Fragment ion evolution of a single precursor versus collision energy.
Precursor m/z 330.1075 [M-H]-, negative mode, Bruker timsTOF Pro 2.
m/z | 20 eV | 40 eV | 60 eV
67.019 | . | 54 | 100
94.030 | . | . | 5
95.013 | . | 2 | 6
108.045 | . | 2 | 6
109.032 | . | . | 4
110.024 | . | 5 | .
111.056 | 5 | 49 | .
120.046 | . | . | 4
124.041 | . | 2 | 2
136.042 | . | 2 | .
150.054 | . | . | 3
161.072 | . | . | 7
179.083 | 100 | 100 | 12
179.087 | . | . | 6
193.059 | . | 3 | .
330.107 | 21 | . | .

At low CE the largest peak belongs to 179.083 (C9H11N2O2-); by high CE, 67.019 (C4H3O-) is largest.
- Assign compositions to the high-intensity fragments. 179.083 C9H11N2O2-, 111.056 C5H7N2O-, 67.019 C4H3O-
- Chemical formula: C14H16F3N3O3
- Compound: 4-(furan-2-carbonyl)-N-[1-(trifluoromethyl)cyclopropyl]piperazine-1-carboxamide
- Structure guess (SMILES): O=C(NC1(C(F)(F)F)CC1)N1CCN(C(=O)c2ccco2)CC1
